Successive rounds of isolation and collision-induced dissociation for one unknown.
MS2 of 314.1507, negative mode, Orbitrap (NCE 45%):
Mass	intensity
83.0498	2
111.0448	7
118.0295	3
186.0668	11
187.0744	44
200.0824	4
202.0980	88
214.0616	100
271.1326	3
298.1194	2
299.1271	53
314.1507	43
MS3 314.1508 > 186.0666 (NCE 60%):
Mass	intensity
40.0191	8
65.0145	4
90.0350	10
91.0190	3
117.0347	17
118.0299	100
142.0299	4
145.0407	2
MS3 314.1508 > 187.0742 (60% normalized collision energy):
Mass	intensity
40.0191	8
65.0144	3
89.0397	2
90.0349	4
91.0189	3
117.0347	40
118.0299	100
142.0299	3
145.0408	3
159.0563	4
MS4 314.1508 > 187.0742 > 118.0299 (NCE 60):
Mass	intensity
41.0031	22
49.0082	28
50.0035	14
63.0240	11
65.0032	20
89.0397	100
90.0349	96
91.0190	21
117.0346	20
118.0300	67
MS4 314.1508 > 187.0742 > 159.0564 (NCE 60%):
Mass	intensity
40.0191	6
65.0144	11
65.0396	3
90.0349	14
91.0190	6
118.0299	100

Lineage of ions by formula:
C17H20N3O3- -(C7H12O2)-> C10H8N3O-
C17H20N3O3- -(C7H11O2)-> C10H9N3O- -(CH2N)-> C9H7N2O-
- Precursor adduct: [M-H]-
- Formula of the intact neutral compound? C17H21N3O3
- 2D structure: n1(C)nc(-c2cccc(OC)c2)cc1NC(=O)C1CCOCC1
